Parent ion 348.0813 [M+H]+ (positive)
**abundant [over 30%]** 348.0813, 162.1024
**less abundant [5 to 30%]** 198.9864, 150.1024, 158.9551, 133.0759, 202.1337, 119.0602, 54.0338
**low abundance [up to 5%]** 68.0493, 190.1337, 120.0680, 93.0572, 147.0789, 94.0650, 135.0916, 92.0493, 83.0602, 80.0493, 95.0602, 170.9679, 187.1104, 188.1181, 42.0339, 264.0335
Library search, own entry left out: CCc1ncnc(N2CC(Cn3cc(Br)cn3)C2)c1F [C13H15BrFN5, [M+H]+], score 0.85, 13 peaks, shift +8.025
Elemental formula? C15H18BrN5
Main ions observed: 198.9864 C7H8BrN2+; 162.1024 C9H12N3+; 150.1024 C8H12N3+
What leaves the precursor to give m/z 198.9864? C8H11N3
Assigned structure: Cc1cc(N2CC(Cn3cc(Br)cn3)C2)nc(C2CC2)n1
MS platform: Orbitrap ID-X
Energy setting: stepped or merged NCE 20/45/60
